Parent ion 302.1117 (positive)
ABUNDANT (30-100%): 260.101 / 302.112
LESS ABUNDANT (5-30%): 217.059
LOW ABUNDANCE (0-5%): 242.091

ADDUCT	[M+H]+
NEUTRAL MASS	301.1038
FORMULA	C13H14F3N3O2
SMILES	CC(=O)N1CCN(C(=O)c2ccc(C(F)(F)F)cn2)CC1
INSTRUMENT	Bruker timsTOF Pro 2
COLLISION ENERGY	20 eV
CCS	160.1
